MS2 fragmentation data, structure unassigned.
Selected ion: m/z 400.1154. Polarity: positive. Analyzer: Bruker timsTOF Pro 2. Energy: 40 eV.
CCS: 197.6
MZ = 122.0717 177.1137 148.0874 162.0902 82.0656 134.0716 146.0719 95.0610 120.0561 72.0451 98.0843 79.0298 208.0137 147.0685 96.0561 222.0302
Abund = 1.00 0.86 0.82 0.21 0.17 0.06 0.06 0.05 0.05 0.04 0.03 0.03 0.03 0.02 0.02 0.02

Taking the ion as [M+H]+, the neutral mass is 400.1154 - 1.0073 = 399.1081 Da.
Accurate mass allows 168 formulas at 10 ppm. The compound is C17H17ClF3N5O (+1.9 ppm, 10 rings plus double bonds).
Working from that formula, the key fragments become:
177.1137 C9H13N4+, loss of C8H5ClF3NO
148.0874 C8H10N3+, loss of C9H8ClF3N2O
134.0716 C7H8N3+, loss of C10H10ClF3N2O
122.0717 C6H8N3+, loss of C11H10ClF3N2O
82.0656 C5H8N+, loss of C12H10ClF3N4O
Bond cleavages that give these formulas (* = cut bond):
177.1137 *CN1CCN(c2cnccn2)CC1
148.0874 *CCN(CC*)c1cnccn1
Pretty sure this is O=C(CN1CCN(c2cnccn2)CC1)Nc1ccc(Cl)c(C(F)(F)F)c1 - formula checks out as C17H17ClF3N5O.
